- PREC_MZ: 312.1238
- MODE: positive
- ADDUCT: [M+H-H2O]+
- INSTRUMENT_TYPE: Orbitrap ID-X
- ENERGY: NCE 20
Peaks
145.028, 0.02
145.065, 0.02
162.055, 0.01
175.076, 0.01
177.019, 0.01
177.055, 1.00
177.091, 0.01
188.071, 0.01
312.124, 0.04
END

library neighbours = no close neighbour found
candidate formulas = C13H22F3NO3S (-0.5 ppm), C11H16F5N5O (-1.3 ppm), C18H19NO5 (+2.3 ppm), C12H21F2NO7 (-4.6 ppm); 21 CHNOPSFCl formulas within 5 ppm
formula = C18H19NO5
fragments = 177.055 C10H9O3+
diagnostic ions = 177.055 = feruloyl acylium
class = Cinnamic acids and derivatives / Hydroxycinnamic acids and derivatives
groups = amide; phenol; alcohol; methoxy; benzene ring
name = N-trans-Feruloyloctopamine
smiles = c1cc(O)ccc1C(O)CNC(=O)C=Cc1ccc(O)c(OC)c1
reported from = Solanum melongena, Caroxylon tetrandrum, among others
